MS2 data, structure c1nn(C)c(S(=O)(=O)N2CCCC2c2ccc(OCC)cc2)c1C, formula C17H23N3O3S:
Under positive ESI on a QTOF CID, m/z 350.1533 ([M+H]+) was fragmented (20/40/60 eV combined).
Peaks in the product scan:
strong (>30%): 147.081 175.113 228.081 350.154
medium (5-30%): 91.055 107.050 111.056 119.087 129.071 132.058 133.065 159.023
CCS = 176.6
